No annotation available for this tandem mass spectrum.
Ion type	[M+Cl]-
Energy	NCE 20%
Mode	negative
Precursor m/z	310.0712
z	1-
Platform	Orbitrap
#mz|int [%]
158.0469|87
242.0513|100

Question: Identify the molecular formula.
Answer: C12H13N5O3
Question: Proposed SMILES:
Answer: OCC1OC(n2cnc3c2ncn2ccnc32)CC1O
Question: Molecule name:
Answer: Ethenodeoxyadenosine
